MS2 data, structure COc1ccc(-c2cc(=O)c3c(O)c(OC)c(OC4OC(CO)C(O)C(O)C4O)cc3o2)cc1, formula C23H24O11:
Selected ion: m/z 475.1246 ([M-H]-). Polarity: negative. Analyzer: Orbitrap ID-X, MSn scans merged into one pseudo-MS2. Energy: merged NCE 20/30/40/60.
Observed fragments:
ms2:
  117.035: 26
  163.004: 25
  255.030: 16
  269.045: 14
  283.025: 100
  297.040: 36
  298.048: 33
  313.072: 65
